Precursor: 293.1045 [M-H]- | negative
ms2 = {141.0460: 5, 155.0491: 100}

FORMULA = C16H14N4O2
PRECURSOR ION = C16H13N4O2-
SMILES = Cc1noc(C)c1Cc1nc(-c2ccc3[nH]ccc3c2)no1
INSTRUMENT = Bruker timsTOF Pro 2
COLLISION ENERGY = 40 eV
CCS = 176.8
